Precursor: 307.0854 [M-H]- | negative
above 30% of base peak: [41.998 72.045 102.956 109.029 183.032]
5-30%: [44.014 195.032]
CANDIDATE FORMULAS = C15H17ClN2O3 (-0.3 ppm), C12H21Cl2F3O (+1.7 ppm), C10H18Cl2N6O (+2.5 ppm), C10H17ClF4N2O2 (+3.9 ppm); 27 CHNOPSFCl formulas within 5 ppm
FORMULA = C15H17ClN2O3
RDBE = 8
SMILES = O=C(NCCC(O)c1ccco1)NCc1ccc(Cl)cc1
INSTRUMENT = Orbitrap ID-X
COLLISION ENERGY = 30% (normalized)
